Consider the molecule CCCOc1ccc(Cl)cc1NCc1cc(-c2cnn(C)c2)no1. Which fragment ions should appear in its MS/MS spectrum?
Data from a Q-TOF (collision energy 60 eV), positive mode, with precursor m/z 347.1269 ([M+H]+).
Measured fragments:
<mass>80.050 81.045 82.053 107.061 108.045 108.056 109.040 111.000 114.011 129.010 142.006 143.014 144.011 154.006 156.022</mass>
<intensity>21 2 5 8 2 10 3 3 13 3 17 100 13 3 3</intensity>
<annotation>"" "C4H5N2+" "C4H6N2+" "" "C6H6NO+" "C5H6N3+" "" "C6H4Cl+" "C5H5ClN+" "C6H6ClO+" "C6H5ClNO+" "" "" "C7H5ClNO+" "C7H7ClNO+"</annotation>
CCS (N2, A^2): 189.3
